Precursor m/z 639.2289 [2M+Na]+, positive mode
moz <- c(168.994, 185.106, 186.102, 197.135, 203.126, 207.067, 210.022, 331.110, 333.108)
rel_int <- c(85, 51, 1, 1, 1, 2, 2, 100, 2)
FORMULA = C15H20N2O3S
FRAGMENTS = 168.994 C5H6NaO3S+
SMILES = CN1CCN(C(=O)CS(=O)(=O)C2CC2)Cc2ccccc21
INSTRUMENT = Bruker timsTOF Pro 2
COLLISION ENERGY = 60 eV
CCS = 241.5
